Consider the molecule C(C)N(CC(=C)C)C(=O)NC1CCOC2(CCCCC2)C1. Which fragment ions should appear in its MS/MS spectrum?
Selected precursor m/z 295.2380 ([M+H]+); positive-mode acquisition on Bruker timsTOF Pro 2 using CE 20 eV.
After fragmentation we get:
BEGIN PEAKS
- 100.113 = 169 C6H14N+
- 126.092 = 387 C7H12NO+
- 135.117 = 123 C10H15+
- 143.118 = 999 C7H15N2O+
- 153.128 = 212 C10H17O+
- 169.134 = 68 C9H17N2O+
- 199.145 = 345 C10H19N2O2+
- 295.239 = 502 C17H31N2O2+
END PEAKS
